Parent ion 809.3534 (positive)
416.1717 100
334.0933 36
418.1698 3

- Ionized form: [2M+Na]+
- what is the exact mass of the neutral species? 393.1819
- Elemental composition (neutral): C20H28ClN3O3
- MS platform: Bruker timsTOF Pro 2
- CE: 60 eV
- Collision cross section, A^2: 282.1
